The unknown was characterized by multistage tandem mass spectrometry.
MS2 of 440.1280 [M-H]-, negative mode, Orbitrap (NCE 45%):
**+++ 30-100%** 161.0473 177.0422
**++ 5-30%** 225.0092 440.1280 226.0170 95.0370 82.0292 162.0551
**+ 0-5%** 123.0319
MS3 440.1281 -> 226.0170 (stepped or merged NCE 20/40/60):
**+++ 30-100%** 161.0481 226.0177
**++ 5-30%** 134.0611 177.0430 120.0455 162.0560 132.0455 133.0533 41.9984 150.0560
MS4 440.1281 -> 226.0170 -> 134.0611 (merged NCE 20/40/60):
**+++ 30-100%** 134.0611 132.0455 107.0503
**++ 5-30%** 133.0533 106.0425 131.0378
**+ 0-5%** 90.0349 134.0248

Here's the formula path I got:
C22H22N3O5S- -(C13H14N2O)-> C9H8NO4S- -(CO3S)-> C8H8NO-
{"formula": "C22H23N3O5S", "smiles": "S(=O)(=O)(c1cc2c(cc1C)NC(=O)CO2)N1CCCC1C(=O)N1CCc2ccccc21", "name": "7-{[2-(2,3-DIHYDRO-1H-INDOLE-1-CARBONYL)PYRROLIDIN-1-YL]SULFONYL}-6-METHYL-3,4-DIHYDRO-2H-1,4-BENZOXAZIN-3-ONE"}
